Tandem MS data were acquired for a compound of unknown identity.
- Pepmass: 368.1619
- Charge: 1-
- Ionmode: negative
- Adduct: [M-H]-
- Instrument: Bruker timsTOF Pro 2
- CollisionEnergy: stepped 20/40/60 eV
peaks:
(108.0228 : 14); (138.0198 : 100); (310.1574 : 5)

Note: [M-H]- assumed; M = 368.1619 + 1.0073 = 369.1692 Da.
66 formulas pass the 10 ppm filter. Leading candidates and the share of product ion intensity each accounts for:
C20H23N3O4 +0.9 ppm, 100%
C13H23N9O2S -1.0 ppm, 100%
C14H29Cl2N5O2 -1.8 ppm, 100%
C10H21F2N9O4 +1.9 ppm, 100%
C17H24FN3O5 -2.2 ppm, 100%
Parsimony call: C20H23N3O4 (+0.9 ppm, RDBE 11) beats C13H23N9O2S, which covers the fragments equally but needs more heteroatom kinds.
My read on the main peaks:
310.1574 C18H20N3O2-, loss of C2H2O2
138.0198 C6H4NO3-, loss of C14H18N2O
Putative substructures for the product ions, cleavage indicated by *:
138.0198 *Oc1ccc([N+](=O)[O-])cc1
The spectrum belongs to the C20H23N3O4 compound O=C(COc1ccc([N+](=O)[O-])cc1)NC1CCCN(Cc2ccccc2)C1.
Stereochemistry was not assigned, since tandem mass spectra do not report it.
